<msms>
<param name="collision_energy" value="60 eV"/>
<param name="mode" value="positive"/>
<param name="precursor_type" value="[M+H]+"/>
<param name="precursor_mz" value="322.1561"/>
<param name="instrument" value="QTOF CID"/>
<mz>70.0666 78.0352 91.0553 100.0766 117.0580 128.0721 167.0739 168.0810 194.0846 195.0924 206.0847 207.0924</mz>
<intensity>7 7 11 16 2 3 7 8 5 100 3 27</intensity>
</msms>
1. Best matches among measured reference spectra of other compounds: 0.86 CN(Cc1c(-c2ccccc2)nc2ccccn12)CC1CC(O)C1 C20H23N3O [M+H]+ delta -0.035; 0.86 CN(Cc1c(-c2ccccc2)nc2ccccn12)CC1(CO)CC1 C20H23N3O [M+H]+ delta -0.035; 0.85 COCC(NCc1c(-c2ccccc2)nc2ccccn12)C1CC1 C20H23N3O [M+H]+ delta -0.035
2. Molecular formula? C19H19N3O2
3. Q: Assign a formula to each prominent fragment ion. 207.0924 C14H11N2+, 195.0924 C13H11N2+, 100.0766 C5H10NO+
4. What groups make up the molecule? carboxylic acid; tertiary amine; benzene ring; pyridine; pyrrolidine; imidazole
5. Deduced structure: O=C(O)C1CCCN1Cc1c(-c2ccccc2)nc2ccccn12
6. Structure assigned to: (2R)-1-({2-phenylimidazo[1,2-a]pyridin-3-yl}methyl)pyrrolidine-2-carboxylic acid
